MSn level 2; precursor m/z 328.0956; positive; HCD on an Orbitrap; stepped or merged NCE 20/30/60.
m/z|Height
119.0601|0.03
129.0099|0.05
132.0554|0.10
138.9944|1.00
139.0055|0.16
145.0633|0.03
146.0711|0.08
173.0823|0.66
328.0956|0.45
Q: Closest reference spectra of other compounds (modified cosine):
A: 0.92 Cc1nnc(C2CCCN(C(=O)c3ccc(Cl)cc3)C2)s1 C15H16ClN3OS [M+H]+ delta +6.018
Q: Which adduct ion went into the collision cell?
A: [M+H]+
Q: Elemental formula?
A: C16H14ClN5O
Q: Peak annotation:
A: 173.0823 C9H9N4+, 138.9944 C7H4ClO+
Q: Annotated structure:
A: Cn1cc(-c2nccnc2CNC(=O)c2ccccc2Cl)cn1
